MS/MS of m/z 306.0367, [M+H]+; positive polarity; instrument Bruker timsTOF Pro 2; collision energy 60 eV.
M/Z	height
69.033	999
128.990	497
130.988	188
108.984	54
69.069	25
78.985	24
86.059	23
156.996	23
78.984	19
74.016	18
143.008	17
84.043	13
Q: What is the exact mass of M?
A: 305.0289
Q: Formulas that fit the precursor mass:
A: C12H13ClFNO3S (+1.8 ppm), C12H8ClN5O3 (-7.0 ppm), C6H11F3N5O2PS (-9.5 ppm); 69 CHNOPSFCl formulas within 10 ppm
Q: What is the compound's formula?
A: C12H13ClFNO3S
Q: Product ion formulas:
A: 128.990 C6H3ClF+, 108.984 C6H2Cl+, 69.033 C4H5O+
Q: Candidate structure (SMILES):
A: O=S(=O)(CCNC(=O)C1CC1)c1ccc(Cl)c(F)c1
